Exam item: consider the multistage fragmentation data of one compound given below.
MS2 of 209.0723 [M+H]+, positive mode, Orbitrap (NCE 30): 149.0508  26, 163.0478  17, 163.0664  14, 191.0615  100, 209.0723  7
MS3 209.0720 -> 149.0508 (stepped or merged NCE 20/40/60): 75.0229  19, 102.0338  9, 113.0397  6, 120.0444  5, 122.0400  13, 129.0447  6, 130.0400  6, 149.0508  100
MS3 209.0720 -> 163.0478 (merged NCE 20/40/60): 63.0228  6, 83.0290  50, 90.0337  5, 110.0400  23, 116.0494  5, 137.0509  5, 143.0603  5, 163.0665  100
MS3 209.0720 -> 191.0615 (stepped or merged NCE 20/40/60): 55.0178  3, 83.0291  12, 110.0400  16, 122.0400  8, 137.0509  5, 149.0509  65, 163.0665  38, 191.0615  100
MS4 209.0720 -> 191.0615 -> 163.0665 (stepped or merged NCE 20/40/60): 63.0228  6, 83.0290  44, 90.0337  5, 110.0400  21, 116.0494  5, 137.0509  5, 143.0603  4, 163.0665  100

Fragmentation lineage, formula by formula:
C10H10FN2O2+ -(C2H4O2)-> C8H6FN2+
C10H10FN2O2+ -(H2O)-> C10H8FN2O+ -(CO)-> C9H8FN2+
Question: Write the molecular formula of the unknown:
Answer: C10H9FN2O2
Question: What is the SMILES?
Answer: O=C(O)CCc1nc2c(F)cccc2[nH]1
